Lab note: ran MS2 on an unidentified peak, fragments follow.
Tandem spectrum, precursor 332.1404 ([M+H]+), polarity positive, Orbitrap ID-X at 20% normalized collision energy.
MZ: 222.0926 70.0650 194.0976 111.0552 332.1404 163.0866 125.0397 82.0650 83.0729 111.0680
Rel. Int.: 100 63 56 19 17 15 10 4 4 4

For [M+H]+ the neutral molecule weighs 332.1404 - 1.0073 = 331.1331.
Formula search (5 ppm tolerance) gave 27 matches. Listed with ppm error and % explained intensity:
C17H18FN3O3 -0.3 ppm, 100%
C14H19F2N3O4 -3.7 ppm, 100%
C10H15F2N9O2 +4.4 ppm, 100%
Fragments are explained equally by C17H18FN3O3 and C14H19F2N3O4; identified formula C17H18FN3O3 (-0.3 ppm, RDBE 10).
Interpretation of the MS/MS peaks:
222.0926 C12H13FNO2+, loss of C5H6N2O
194.0976 C11H13FNO+, loss of C6H6N2O2
163.0866 C9H11N2O+, loss of C8H8FNO2
125.0397 C7H6FO+, loss of C10H13N3O2
111.0680 C6H9NO+, loss of C11H10FN2O2
111.0552 C5H7N2O+, loss of C12H12FNO2
83.0729 C5H9N+, loss of C12H10FN2O3
82.0650 C5H8N+, loss of C12H11FN2O3
70.0650 C4H8N+, loss of C13H11FN2O3; pyrrolinium (proline/pyrrolidine immonium)
We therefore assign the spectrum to Cc1ccc(OC2CCN(C(=O)COc3ccccc3F)C2)nn1, a compound of formula C17H18FN3O3.
